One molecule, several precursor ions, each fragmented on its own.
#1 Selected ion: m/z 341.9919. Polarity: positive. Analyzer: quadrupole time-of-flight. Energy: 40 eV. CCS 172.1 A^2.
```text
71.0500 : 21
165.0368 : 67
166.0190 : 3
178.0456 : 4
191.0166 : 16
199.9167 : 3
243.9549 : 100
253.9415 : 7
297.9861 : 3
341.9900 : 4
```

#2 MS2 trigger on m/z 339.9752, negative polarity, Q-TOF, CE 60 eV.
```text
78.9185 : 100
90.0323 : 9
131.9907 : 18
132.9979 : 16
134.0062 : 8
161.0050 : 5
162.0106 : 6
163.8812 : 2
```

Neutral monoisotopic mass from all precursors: 340.9846 from 341.9919 as [M+H]+; 340.9825 from 339.9752 as [M-H]-.
- what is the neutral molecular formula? C12H12BrN3O2S
- Fragment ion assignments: from the [M-H]- precursor, 134.0062 C7H4NS-; 132.9979 C7H3NS-; 131.9907 C7H2NS-; 78.9185 Br-
- Best-matching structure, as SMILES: O=C(Nc1cc(-c2ccc(Br)s2)n[nH]1)C1CCCO1
